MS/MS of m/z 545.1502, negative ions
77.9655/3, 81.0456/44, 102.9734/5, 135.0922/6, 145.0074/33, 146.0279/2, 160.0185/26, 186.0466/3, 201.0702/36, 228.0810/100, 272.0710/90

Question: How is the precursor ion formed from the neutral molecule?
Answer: [2M-H]-
Question: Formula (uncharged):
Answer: C10H15N3O4S
Question: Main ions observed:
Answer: 272.0710 C10H14N3O4S-, 228.0810 C9H14N3O2S-, 201.0702 C8H13N2O2S-, 160.0185 C4H6N3O2S-, 145.0074 C4H5N2O2S-, 102.9734 C2HNO2S-, 81.0456 C4H5N2-, 77.9655 NO2S-
Question: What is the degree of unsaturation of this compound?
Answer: 5
Question: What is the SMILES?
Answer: Cn1cc(S(=O)(=O)N2CCC(C(=O)O)CC2)cn1
Question: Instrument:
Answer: Bruker timsTOF Pro 2
Question: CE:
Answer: 60 eV
Question: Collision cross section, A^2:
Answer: 213.9
